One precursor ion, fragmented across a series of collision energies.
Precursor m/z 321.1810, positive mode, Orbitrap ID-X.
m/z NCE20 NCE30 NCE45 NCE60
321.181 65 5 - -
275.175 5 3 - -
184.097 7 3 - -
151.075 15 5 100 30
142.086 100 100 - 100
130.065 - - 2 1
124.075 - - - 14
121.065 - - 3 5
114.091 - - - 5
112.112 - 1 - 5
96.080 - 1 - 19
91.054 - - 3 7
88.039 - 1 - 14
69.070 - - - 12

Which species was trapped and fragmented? [M+H]+. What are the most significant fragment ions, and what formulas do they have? 151.075 C9H11O2+, 142.086 C7H12NO2+, 124.075 C7H10NO+, 96.080 C6H10N+, 88.039 C3H6NO2+, 69.070 C5H9+. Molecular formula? C17H24N2O4. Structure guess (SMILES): CCOc1ccc(NC(=O)CC(C(=O)O)N2CCCCC2)cc1.
